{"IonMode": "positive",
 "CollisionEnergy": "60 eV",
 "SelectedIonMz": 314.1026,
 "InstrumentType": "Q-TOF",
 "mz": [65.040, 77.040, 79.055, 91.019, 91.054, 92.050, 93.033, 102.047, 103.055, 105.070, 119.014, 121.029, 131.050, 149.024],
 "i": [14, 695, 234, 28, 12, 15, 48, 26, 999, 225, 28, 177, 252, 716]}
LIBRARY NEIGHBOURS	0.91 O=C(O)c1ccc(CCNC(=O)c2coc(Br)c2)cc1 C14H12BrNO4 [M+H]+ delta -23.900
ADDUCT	[M+H]+
FORMULA	C17H15NO5
DIAGNOSTIC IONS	77.040 = phenyl
SMILES	O=C(O)c1ccc(CCNC(=O)c2cccc3c2OCO3)cc1
